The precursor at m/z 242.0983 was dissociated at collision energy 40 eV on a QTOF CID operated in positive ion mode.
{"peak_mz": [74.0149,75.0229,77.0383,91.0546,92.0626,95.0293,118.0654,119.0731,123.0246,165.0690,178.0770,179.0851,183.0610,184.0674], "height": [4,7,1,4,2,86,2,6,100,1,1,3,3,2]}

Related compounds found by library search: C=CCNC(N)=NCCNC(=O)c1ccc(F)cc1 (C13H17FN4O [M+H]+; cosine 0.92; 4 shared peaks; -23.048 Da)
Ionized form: [M+H-CH3OH]+
Neutral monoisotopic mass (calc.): 273.1165
Possible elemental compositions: C8H18ClF2N5O (+1.6 ppm), C16H16FNO2 (+2.7 ppm), C8H20FN3O4S (+5.1 ppm), C13H20FNO2S (-9.7 ppm); 20 CHNOPSFCl formulas within 10 ppm
Best-fit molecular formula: C16H16FNO2
Which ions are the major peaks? 123.0246 C7H4FO+, 95.0293 C6H4F+, 75.0229 C6H3+
Predicted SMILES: c1cc(C(=O)NCc2cccc(COC)c2)ccc1F
